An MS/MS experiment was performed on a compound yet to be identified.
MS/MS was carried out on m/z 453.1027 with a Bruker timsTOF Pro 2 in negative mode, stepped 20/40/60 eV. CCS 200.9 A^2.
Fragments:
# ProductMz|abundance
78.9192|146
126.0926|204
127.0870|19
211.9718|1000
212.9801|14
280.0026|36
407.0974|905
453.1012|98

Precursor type [M+HCOO]-; M(neutral) = 453.1027 - 44.9982 = 408.1045 Da.
The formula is C19H25BrN2O3 (-0.9 ppm, RDBE 8).
Observed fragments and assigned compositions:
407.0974 C19H24BrN2O3-, loss of formic acid from the adduct (CH2O2)
211.9718 C8H7BrNO-, loss of C12H19NO4
126.0926 C7H12NO-, loss of C13H14BrNO4
78.9192 Br-, loss of C20H26N2O5; bromide
Proposed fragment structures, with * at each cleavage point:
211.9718 *N1CCOc2c(Br)cccc21
126.0926 *NC(=O)C1CCCCC1
Identified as N-[4-(8-bromo-3,4-dihydro-2H-1,4-benzoxazin-4-yl)-4-oxobutan-2-yl]cyclohexanecarboxamide (C19H25BrN2O3); SMILES: CC(CC(=O)N1CCOc2c(Br)cccc21)NC(=O)C1CCCCC1
